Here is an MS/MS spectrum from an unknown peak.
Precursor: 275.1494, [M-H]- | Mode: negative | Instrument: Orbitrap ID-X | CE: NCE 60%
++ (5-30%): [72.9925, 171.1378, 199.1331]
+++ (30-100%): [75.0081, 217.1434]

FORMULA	C13H24O6
SMILES	O=C(O)COCCCCCCCCCOCC(=O)O
